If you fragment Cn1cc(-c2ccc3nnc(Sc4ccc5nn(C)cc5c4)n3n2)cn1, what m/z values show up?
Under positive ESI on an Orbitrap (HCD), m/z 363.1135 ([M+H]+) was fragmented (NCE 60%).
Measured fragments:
30-100% at m/z 132.068, 163.033, 201.066.
5-30% at m/z 68.979, 95.990, 119.061, 131.061, 159.067.
